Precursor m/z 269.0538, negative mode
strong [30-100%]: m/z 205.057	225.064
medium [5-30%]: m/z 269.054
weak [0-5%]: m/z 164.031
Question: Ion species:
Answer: [M-H]-
Question: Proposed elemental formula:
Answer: C12H9F3N2O2
Question: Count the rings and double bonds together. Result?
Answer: 8
Question: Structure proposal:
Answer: Cc1nn(-c2cccc(F)c2)c(C(F)F)c1C(=O)O
Question: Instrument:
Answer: Orbitrap ID-X
Question: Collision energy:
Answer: NCE 15%
